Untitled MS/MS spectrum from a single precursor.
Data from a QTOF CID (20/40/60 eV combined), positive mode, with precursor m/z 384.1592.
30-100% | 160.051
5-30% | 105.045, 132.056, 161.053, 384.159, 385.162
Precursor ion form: [M+H]+. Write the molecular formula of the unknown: C20H22ClN5O. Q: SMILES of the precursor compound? Cc1ccc(Cl)cc1N1CCC(CNC(=O)c2c(C)nn3cccnc23)C1.
